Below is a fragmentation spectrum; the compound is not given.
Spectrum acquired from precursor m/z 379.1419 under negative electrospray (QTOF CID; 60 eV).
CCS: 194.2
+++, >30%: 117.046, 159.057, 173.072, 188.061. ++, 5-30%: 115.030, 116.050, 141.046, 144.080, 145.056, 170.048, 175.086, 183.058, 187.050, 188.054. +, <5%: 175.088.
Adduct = [M+HCOO]-
Formula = C19H18N4O2
Smiles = c1(C#N)ccc(N2CCC(Nc3cc(C(N)=O)ccc3C)C2=O)cc1
Name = 3-{[1-(4-cyanophenyl)-2-oxopyrrolidin-3-yl]amino}-4-methylbenzamide
